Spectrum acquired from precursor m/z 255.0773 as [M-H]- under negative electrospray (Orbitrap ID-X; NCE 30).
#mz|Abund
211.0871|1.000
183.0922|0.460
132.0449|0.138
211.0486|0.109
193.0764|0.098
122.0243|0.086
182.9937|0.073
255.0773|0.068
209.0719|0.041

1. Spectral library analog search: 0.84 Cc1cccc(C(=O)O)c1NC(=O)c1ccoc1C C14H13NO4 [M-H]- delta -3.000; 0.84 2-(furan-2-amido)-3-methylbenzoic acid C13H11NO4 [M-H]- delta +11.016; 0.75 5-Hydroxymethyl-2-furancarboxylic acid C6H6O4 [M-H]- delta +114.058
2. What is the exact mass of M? 256.0848
3. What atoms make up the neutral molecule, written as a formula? C14H12N2O3
4. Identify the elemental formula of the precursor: C14H11N2O3-
5. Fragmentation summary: 211.0871 C13H11N2O-, 183.0922 C12H11N2-, 132.0449 C8H6NO-
6. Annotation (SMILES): Cc1cccc(C(=O)O)c1NC(=O)c1ccncc1
